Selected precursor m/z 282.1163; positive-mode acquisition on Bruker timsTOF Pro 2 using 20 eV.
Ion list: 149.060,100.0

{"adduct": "[M+H]+", "precursor_ion": "C14H20NO3S+", "formula": "C14H19NO3S", "groups": "amide; thioether; benzene ring", "smiles": "CC(C)NC(=O)CSCc1cccc2c1OCCO2"}
